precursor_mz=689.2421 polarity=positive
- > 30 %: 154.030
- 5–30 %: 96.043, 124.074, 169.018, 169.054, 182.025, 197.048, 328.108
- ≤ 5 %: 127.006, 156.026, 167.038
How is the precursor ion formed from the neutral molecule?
[2M+Na]+
Q: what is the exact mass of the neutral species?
333.1259
Empirical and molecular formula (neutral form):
C15H19N5O2S
What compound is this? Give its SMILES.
Cc1ccccc1-n1nnnc1SCC(=O)NCC1CCCO1
Instrument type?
Bruker timsTOF Pro 2
Which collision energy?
60 eV
CCS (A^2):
253.9
